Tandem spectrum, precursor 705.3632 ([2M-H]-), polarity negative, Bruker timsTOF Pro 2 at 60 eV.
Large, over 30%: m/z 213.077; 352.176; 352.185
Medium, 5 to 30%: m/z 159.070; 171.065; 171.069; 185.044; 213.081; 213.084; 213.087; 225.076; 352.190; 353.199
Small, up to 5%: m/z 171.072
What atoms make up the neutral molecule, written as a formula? C19H23N5O2. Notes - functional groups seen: amide, pyridine, pyrazole. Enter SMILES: O=C(Nc1cc(-c2ccncc2)n[nH]1)C1CN(C(=O)C2CCCCC2)C1.
